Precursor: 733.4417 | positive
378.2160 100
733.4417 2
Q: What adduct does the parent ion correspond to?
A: [2M+Na]+
Q: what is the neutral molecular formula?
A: C21H29N3O2
Q: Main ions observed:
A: 378.2160 C21H29N3NaO2+
Q: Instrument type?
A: Bruker timsTOF Pro 2
Q: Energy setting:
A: 20 eV
Q: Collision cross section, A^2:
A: 265.3
